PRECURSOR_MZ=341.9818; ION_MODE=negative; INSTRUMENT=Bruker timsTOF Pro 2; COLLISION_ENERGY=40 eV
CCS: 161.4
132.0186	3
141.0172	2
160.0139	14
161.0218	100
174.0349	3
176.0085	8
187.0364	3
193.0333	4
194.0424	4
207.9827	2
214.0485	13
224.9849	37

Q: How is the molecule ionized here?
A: [M-H]-
Q: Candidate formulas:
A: C11H9ClF3NO4S (-0.6 ppm), C15H6FN3O2S2 (+1.5 ppm), C17H4F3NO2S (-7.0 ppm), C7H9ClF3NO9 (-7.9 ppm), C7H13F3NO5PS2 (-9.9 ppm); 109 CHNOPSFCl formulas within 10 ppm
Q: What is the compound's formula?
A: C11H9ClF3NO4S
Q: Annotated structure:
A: O=C(O)C1CCN1S(=O)(=O)c1cc(C(F)(F)F)ccc1Cl
